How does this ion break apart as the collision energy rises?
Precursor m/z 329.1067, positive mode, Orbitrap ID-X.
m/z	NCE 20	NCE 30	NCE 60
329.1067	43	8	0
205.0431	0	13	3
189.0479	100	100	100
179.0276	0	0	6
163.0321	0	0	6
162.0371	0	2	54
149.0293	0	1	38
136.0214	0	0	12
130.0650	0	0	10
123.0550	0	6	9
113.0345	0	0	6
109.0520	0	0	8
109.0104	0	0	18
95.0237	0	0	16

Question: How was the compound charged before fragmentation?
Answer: [M+H]+
Question: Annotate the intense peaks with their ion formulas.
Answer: 205.0431 C10H9N2OS+, 189.0479 C10H9N2S+, 162.0371 C9H8NS+, 136.0214 C7H6NS+, 95.0237 C4H3N2O+
Question: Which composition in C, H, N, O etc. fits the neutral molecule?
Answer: C16H16N4O2S
Question: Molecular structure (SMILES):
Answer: CCn1nccc1C(=O)OC1CN(c2nc3ccccc3s2)C1
